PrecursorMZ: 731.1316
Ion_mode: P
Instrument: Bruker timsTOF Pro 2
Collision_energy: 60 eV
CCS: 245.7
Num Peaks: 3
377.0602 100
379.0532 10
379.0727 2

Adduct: [2M+Na]+. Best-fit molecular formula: C15H18N2O4S2. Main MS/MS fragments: 377.0602 C15H18N2NaO4S2+. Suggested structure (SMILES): c1nc2c(S(=O)(=O)N(C)C3CCS(=O)(=O)C3)cccc2cc1C.
